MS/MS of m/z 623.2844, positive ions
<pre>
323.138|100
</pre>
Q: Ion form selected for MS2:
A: [2M+Na]+
Q: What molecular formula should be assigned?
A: C17H20N2O3
Q: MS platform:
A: Bruker timsTOF Pro 2
Q: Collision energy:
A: 60 eV
Q: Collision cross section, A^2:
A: 238.4
